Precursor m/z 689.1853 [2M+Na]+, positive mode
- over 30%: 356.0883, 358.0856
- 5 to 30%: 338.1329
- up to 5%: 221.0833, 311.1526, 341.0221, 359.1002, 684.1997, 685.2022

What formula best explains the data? C15H16ClN5O2. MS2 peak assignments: 356.0883 C15H16ClN5NaO2+. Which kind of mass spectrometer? Bruker timsTOF Pro 2. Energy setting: stepped 20/40/60 eV. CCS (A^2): 242.0.
